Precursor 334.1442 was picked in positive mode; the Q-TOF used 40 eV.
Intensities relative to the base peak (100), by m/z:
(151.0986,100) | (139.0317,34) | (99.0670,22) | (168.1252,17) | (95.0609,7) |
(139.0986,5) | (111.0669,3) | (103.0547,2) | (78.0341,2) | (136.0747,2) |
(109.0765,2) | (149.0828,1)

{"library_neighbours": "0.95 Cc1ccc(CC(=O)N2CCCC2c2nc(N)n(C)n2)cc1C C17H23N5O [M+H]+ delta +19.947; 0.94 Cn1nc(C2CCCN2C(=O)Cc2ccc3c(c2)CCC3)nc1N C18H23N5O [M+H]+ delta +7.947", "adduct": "[M+H]+", "formula": "C16H20ClN5O", "fragments": "168.1252 C7H14N5+; 151.0986 C7H11N4+; 139.0986 C6H11N4+; 139.0317 C8H8Cl+; 99.0670 C3H7N4+", "smiles": "Cc1cccc(CC(=O)N2CCCC2c2nc(N)n(C)n2)c1Cl", "name": "1-[2-(5-amino-1-methyl-1H-1,2,4-triazol-3-yl)pyrrolidin-1-yl]-2-(2-chloro-3-methylphenyl)ethan-1-one"}
